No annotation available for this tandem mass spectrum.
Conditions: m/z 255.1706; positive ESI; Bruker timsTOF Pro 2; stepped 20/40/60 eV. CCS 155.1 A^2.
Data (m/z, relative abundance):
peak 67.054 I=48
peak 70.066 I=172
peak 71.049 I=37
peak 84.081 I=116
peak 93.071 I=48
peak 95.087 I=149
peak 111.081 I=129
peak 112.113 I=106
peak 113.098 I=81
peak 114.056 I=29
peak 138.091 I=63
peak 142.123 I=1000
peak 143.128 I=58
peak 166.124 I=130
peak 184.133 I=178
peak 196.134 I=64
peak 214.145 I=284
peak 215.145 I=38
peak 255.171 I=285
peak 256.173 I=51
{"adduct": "[M+H]+", "formula": "C13H22N2O3", "groups": "amide, alcohol, pyrrolidine", "smiles": "CC(=O)N1CC(C(=O)N2CCCC2CCCO)C1"}
